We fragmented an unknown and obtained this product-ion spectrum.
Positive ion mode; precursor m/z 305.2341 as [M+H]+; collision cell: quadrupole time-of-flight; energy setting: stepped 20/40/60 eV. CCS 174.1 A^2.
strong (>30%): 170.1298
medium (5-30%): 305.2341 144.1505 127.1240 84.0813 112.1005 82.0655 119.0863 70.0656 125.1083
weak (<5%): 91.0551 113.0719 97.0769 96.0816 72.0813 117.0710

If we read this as [M+H]+, the neutral should be 305.2341 - 1.0073 = 304.2268 Da.
10 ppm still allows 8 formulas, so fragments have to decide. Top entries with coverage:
C17H28N4O +1.7 ppm, 100%
C14H29FN4O2 -2.1 ppm, 94%
C15H33N2O2P -3.8 ppm, 34%
C10H25FN10 +6.8 ppm, 92%
C14H32N4OS -9.4 ppm, 94%
Best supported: C17H28N4O, mass error +1.7 ppm, RDBE 6.
The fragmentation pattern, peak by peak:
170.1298 C8H16N3O+, loss of C9H13N
144.1505 C7H18N3+, loss of C10H11NO
127.1240 C7H15N2+, loss of C10H14N2O
112.1005 C6H12N2+, loss of C11H17N2O
84.0813 C5H10N+, loss of C12H19N3O
Output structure CCc1ccccc1CNC(=O)NCC1CN(C)CCN1C, formula C17H28N4O.
